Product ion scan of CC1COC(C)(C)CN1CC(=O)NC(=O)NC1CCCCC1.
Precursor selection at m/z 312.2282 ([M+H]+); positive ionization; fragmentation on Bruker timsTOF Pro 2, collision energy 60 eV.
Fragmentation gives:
strong (>30%): 84.081 [C5H10N+]
medium (5-30%): 70.065 [C4H8N+] 82.065 [C5H8N+] 98.097 [C6H12N+] 112.113 [C7H14N+] 142.123 [C8H16NO+]
weak (<5%): 67.055 [C5H7+] 72.081 [C4H10N+] 98.060 [C5H8NO+] 101.035 [C3H5N2O2+]
